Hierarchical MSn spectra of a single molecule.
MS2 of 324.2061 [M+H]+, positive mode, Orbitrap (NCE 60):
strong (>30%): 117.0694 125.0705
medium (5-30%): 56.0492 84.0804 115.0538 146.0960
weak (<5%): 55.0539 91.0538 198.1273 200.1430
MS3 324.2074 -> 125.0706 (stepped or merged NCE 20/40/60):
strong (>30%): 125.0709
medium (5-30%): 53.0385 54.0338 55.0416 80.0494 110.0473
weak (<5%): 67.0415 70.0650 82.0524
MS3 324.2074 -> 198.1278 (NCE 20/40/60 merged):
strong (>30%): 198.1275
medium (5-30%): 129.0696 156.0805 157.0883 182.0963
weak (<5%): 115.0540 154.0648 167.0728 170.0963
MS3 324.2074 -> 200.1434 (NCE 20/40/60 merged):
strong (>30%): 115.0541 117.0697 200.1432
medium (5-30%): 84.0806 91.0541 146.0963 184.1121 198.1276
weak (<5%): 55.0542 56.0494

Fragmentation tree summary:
C20H26N3O+ -(C14H17N)-> C6H9N2O+
C20H26N3O+ -(C6H10N2O)-> C14H16N+
C20H26N3O+ -(C6H8N2O)-> C14H18N+
formula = C20H25N3O
smiles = CCc1cnc(OC2CCN(C3Cc4ccccc4C3)CC2)nc1
